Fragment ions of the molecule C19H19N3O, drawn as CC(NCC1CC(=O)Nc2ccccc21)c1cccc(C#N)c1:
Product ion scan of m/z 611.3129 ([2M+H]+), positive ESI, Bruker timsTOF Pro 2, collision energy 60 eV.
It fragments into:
over 30%: 118.0655 / 130.0658 / 160.0764. 5 to 30%: 132.0815 / 177.1034. up to 5%: 142.0660.
Ion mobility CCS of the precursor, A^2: 245.9
